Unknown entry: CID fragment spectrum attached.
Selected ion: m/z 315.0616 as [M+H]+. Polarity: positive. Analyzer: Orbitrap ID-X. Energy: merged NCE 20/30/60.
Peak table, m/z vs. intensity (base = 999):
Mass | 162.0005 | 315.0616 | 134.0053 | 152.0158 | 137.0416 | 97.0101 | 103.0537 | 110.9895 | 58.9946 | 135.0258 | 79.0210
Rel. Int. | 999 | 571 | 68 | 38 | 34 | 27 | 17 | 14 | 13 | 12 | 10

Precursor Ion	C16H15N2OS2+
Formula	C16H14N2OS2
Rdbe	11
Smiles	O=C(c1ccc2ncsc2c1)N1CCC(c2ccsc2)C1
